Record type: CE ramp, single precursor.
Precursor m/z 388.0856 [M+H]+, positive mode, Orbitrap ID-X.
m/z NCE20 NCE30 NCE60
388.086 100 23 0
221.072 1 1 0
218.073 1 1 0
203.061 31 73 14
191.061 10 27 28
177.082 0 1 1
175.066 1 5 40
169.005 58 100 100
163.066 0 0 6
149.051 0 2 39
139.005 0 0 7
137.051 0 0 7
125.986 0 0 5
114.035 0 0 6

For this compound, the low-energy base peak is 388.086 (C19H16ClFN3O3+) and the high-energy base peak is 169.005 (C8H6ClO2+).
Provide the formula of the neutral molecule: C19H15ClFN3O3
What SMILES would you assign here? COc1ccc(Cl)cc1C(=O)N1CCc2nc3ccc(F)cn3c(=O)c2C1
